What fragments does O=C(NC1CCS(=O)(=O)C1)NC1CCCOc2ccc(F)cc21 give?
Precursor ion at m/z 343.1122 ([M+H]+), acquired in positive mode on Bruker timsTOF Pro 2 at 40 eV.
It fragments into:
+++ (over 30%)	109.0450 [C7H6F+] 136.0431 [C4H10NO2S+] 137.0760 [C9H10F+] 165.0718 [C10H10FO+]
++ (5 to 30%)	117.0706 125.0399 [C7H6FO+] 137.0422 147.0612 [C10H8F+]
+ (up to 5%)	138.0392
CCS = 176.5
